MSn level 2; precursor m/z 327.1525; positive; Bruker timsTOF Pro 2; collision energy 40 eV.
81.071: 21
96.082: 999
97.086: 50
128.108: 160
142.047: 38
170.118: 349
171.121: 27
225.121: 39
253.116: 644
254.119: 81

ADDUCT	[M+H]+
CANDIDATE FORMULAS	C18H24ClFO2 (+1.0 ppm), C16H20F2N2O3 (+3.1 ppm), C16H20F6 (-5.2 ppm), C11H20F6N2O2 (+7.1 ppm), C16H23ClF4 (+8.5 ppm); 43 CHNOPSFCl formulas within 10 ppm
FORMULA	C16H20F2N2O3
FRAGMENTS	253.116 C13H15F2N2O+; 170.118 C9H16NO2+; 96.082 C6H10N+
RDBE	7
GROUPS	ester; amide; methoxy; tertiary amine; benzene ring; piperidine; aryl fluoride
SMILES	COC(=O)CC1CCCCN1CC(=O)Nc1cc(F)ccc1F
NAME	methyl 2-(1-{[(2,5-difluorophenyl)carbamoyl]methyl}piperidin-2-yl)acetate
